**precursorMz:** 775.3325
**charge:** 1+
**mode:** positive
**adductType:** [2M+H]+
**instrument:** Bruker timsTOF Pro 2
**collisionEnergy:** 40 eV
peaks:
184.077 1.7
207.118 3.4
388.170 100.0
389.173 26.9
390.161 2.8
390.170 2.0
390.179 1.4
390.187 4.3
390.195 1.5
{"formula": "C20H25N3O3S", "smiles": "CCN(C1CCN(C(=O)c2cncc(-c3ccccc3)c2)CC1)S(C)(=O)=O"}
